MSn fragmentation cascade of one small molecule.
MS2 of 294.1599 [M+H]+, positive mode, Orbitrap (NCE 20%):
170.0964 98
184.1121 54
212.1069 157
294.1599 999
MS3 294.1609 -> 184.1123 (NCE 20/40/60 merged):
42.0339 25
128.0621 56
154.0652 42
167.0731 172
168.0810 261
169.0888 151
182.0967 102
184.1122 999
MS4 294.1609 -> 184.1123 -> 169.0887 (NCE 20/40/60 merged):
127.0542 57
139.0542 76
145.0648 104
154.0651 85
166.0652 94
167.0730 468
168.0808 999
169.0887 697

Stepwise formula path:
C18H20N3O+ -(C5H6N2O)-> C13H14N+ -(CH3)-> C12H11N+
formula: C18H19N3O
smiles: Cc1nccn1CC1CCc2c(c3ccccc3n2C)C1=O
name: ondansetron
